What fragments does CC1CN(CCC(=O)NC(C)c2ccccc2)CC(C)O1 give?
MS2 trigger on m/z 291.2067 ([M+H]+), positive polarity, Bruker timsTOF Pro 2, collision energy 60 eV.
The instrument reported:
128.107  100 C7H14NO+
110.097  48 C7H12N+
84.081  26 C5H10N+
105.070  22 C8H9+
70.066  21 C4H8N+
86.061  16 C4H8NO+
85.089  15 C5H11N+
98.097  12 C6H12N+
Collision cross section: 174.1
